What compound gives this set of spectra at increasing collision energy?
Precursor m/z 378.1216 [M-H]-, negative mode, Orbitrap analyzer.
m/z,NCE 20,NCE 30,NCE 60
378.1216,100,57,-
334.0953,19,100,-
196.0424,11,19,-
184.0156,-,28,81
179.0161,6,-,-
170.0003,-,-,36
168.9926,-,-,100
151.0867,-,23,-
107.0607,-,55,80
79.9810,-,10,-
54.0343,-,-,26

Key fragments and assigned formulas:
334.0953 C16H17ClN3O3-; 151.0867 C8H11N2O-
Best-fit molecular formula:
C18H22ClN3O4
Report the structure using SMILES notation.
COc1cc(CNC(=O)c2n[nH]c3c2CC(C)OC3C)cc(Cl)c1OC
